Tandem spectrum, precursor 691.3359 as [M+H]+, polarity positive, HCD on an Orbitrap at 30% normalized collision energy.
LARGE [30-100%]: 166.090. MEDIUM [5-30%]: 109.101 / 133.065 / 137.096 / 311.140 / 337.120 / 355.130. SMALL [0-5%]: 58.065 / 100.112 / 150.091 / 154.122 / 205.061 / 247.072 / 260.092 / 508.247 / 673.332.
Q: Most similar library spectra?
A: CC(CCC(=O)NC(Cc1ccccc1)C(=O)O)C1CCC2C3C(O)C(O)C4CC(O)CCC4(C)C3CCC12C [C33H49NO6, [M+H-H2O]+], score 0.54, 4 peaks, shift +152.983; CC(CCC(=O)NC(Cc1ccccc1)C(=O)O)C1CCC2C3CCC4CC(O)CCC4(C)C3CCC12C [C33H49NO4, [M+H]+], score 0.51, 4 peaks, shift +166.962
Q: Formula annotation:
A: C34H50N4O9S
Q: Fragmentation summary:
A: 166.090 C6H16NO2S+; 100.112 C6H14N+; 58.065 C3H8N+
Q: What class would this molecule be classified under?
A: Phenylpropanoids and polyketides / Macrolide lactams
Q: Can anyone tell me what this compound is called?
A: Dalfopristin
Q: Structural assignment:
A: C(CS(=O)(=O)C1CCN2C(=O)c3coc(n3)CC(=O)CC(O)C=C(C)C=CCNC(=O)C=CC(C)C(C(C)C)OC(=O)C12)N(CC)CC
